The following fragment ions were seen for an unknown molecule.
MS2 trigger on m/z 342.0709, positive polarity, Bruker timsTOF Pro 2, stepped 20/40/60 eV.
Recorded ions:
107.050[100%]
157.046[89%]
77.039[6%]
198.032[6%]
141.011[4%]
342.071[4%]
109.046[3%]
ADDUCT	[M+H]+
NEUTRAL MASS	341.0630
PRECURSOR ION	C16H15ClF2NO3+
FRAGMENTS	198.032 C9H9ClNO2+; 157.046 C8H7F2O+; 141.011 C7H6ClO+; 107.050 C7H7O+; 77.039 C6H5+
DIAGNOSTIC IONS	107.050 = hydroxybenzyl; 77.039 = phenyl
FORMULA	C16H14ClF2NO3
RDBE	9
GROUPS	amide, benzene ring, aryl chloride
SMILES	FC(F)Oc1ccc(CNC(=O)COc2ccccc2Cl)cc1
